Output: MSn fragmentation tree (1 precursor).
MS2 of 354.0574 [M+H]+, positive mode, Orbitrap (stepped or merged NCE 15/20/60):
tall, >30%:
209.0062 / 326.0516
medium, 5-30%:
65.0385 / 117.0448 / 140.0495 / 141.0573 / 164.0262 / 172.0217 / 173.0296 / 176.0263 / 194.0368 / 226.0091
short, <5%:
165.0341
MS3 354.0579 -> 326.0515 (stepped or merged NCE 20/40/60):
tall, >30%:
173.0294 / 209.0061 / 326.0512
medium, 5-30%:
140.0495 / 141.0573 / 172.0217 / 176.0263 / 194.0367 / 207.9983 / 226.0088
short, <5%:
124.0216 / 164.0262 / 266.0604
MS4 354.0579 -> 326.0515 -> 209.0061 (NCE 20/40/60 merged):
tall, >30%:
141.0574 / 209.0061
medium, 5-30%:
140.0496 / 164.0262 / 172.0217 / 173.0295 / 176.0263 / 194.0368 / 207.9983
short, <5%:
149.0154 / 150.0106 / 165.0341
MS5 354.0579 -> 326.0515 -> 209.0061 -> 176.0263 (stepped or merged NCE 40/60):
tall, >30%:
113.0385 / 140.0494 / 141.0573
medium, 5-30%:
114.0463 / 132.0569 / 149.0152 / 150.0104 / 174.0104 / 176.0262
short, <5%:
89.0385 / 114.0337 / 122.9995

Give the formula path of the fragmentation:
C17H13ClN5S+ -(N2)-> C17H13ClN3S+ -(C7H5N2)-> C10H8ClNS+ -(HS)-> C10H7ClN+
formula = C17H12ClN5S
smiles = c1cc2nc(Sc3nnnn3-c3ccccc3)cc(C)c2cc1Cl
name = 6-chloro-4-methyl-2-quinolinyl 1-phenyl-1H-tetraazol-5-yl sulfide
